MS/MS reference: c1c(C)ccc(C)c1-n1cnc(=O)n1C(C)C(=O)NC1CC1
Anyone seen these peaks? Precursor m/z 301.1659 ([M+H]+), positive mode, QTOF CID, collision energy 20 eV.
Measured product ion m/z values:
strong (>30%): 301.166 [C16H21N4O2+] 244.109 [C13H14N3O2+] 216.114 [C12H14N3O+] 190.098 [C10H12N3O+]
medium (5-30%): 84.081 [C5H10N+]
weak (<5%): 112.076 [C6H10NO+]
Ion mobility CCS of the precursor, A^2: 177.1
